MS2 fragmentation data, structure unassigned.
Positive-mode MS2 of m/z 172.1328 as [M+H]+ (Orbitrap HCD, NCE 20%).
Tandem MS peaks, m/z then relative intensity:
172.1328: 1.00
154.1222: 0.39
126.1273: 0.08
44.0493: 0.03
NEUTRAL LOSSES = H2O (water) to 154.1222, CH2O2 (formic acid (or H2O + CO)) to 126.1273
FORMULA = C9H17NO2
GROUPS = carboxylic acid; secondary amine; piperidine
SMILES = CC(C)(C(=O)O)C1CCCNC1
